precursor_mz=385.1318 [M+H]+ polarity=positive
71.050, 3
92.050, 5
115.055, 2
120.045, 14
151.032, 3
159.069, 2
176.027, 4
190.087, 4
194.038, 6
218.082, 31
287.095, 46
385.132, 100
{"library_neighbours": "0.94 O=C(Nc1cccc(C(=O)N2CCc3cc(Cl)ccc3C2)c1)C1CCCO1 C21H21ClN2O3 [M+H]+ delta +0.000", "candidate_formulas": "C21H21ClN2O3 (+1.2 ppm), C18H28Cl2F2S (-3.0 ppm), C15H22F2O9 (+3.5 ppm); 140 CHNOPSFCl formulas within 10 ppm", "formula": "C21H21ClN2O3", "name": "N-[3-(5-chloro-1,2,3,4-tetrahydroisoquinoline-2-carbonyl)phenyl]oxolane-2-carboxamide", "smiles": "O=C(Nc1cccc(C(=O)N2CCc3c(Cl)cccc3C2)c1)C1CCCO1", "instrument": "Bruker timsTOF Pro 2", "collision_energy": "stepped 20/40/60 eV", "ccs": "196.8"}
